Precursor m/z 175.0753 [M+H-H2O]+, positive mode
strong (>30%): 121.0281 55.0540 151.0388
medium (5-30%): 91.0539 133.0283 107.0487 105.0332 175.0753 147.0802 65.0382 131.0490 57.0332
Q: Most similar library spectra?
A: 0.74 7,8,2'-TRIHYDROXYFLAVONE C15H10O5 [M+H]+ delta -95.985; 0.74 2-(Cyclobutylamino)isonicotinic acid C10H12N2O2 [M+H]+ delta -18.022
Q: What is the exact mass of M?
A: 192.0786
Q: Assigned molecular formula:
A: C11H12O3
Q: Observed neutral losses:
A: CO (carbon monoxide) to 147.0802
Q: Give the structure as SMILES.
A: C1(Oc2ccccc2C(=O)O)CCC1
Q: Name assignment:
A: 2-cyclobutoxybenzoic acid
Q: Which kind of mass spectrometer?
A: Orbitrap ID-X
Q: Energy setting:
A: NCE 30
